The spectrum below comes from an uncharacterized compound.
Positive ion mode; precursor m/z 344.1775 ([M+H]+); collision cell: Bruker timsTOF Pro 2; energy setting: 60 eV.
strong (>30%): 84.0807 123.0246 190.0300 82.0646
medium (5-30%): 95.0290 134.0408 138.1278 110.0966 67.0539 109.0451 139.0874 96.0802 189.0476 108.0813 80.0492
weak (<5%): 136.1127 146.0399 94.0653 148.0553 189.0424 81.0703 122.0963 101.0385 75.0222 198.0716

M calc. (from [M+H]+): 344.1775 - 1.0073 = 343.1702 Da
Even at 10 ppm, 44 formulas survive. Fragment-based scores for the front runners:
C16H23F2N3O3 -1.5 ppm, 87%
C19H22FN3O2 +1.8 ppm, 98%
C14H23ClFN7 +4.3 ppm, 94%
Most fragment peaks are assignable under C19H22FN3O2, so it is kept (+1.8 ppm, RDBE 10).
Interpretation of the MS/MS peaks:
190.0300 C10H5FNO2+, loss of C9H18N2
138.1278 C9H16N+, loss of C10H7FN2O2
134.0408 C8H5FN+, loss of C11H18N2O2
110.0966 C7H12N+, loss of C12H11FN2O2
109.0451 C7H6F+, loss of C12H17N3O2; fluorobenzyl
95.0290 C6H4F+, loss of C13H19N3O2
84.0807 C5H10N+, loss of C14H13FN2O2; tetrahydropyridinium (piperidine type)
82.0646 C5H8N+, loss of C14H15FN2O2
67.0539 C5H7+, loss of C14H16FN3O2
Verdict: O=C(NC1CCN(CC2CC2)CC1)c1cc(-c2ccc(F)cc2)on1 (formula C19H22FN3O2).
